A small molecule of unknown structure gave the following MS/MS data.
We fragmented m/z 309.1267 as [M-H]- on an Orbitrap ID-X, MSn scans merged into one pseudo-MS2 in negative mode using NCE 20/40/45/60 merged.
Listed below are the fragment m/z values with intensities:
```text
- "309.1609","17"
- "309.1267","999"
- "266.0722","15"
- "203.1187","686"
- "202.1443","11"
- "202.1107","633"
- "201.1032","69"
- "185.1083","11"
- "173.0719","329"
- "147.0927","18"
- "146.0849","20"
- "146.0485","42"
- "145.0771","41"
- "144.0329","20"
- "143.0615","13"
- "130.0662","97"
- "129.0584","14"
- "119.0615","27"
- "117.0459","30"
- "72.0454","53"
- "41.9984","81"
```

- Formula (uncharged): C15H22N2O3S
- SMILES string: CCC(=O)N1CCCc2cc(NS(=O)(=O)C(C)C)ccc21
